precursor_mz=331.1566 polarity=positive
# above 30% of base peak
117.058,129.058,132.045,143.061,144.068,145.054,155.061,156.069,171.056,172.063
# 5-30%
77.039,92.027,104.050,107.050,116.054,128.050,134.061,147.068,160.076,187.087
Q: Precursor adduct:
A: [M+H]+
Q: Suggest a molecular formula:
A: C20H18N4O
Q: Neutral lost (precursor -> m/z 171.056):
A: C10H12N2
Q: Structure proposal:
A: c12ccccc1ccc(NCc1ccn(-c3ccc(OC)cc3)n1)n2
Q: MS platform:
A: Bruker timsTOF Pro 2
Q: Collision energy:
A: 60 eV
Q: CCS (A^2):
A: 177.9
